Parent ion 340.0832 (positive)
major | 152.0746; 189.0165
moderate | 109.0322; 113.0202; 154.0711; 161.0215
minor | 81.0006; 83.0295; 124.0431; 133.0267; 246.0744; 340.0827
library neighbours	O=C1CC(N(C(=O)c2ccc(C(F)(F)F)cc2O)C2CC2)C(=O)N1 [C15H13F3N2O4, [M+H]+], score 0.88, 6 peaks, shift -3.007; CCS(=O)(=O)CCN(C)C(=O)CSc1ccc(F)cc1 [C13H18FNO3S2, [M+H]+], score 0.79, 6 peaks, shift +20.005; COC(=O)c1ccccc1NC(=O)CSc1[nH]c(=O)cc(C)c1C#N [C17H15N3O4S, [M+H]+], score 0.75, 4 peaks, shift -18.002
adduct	[M+H]+
candidate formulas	C13H16F3NO4S (+2.1 ppm), C13H20Cl2FN3S (+6.0 ppm), C8H19F2N3O5S2 (+7.4 ppm), C11H15F6NO2S (+9.3 ppm); 89 CHNOPSFCl formulas within 10 ppm
formula	C13H16F3NO4S
precursor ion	C13H17F3NO4S+
fragments	161.0215 C7H4F3O+; 152.0746 C5H14NO2S+; 133.0267 C6H4F3+; 113.0202 C6H3F2+; 109.0322 C3H9O2S+; 81.0006 CH5O2S+
smiles	CCS(=O)(=O)CCN(C)C(=O)c1ccc(C(F)(F)F)cc1O
instrument	Bruker timsTOF Pro 2
collision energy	20/40/60 eV combined
ccs	169.9
